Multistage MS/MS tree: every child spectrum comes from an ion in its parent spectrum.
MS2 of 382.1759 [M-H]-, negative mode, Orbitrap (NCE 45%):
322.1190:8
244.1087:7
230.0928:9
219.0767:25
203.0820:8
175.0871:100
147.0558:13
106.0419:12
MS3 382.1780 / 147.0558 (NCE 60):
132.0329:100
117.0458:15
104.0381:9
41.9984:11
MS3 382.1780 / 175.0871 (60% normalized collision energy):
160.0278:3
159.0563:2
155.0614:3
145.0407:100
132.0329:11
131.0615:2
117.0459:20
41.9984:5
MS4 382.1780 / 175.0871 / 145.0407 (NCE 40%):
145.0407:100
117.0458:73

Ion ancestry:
C21H24N3O4-, minus C13H17NO3 gives C8H7N2O-
C21H24N3O4-, minus C11H13NO3 gives C10H11N2O-, minus C2H6 gives C8H5N2O-
Q: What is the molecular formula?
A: C21H25N3O4
Q: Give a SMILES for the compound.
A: COc1ccccc1CN(CCO)C(=O)c1ccc2c(c1)NC(=O)C(C)N2C
